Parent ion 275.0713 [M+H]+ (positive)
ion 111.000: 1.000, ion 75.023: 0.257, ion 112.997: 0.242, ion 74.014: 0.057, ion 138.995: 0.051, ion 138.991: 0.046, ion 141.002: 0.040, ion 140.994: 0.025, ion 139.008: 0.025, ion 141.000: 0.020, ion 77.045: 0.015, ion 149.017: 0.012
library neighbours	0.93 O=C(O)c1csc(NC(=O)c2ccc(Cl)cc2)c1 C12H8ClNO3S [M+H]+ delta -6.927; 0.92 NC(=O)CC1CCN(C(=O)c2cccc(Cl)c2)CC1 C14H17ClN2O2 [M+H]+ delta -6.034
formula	C13H11ClN4O
fragments	138.995 C7H4ClO+; 111.000 C6H4Cl+; 75.023 C6H3+; 74.014 C6H2+
groups	amide; nitrile; benzene ring; pyrazole; aryl chloride
smiles	N#CCCn1ccc(NC(=O)c2ccc(Cl)cc2)n1
instrument	Bruker timsTOF Pro 2
collision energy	60 eV
ccs	164.3
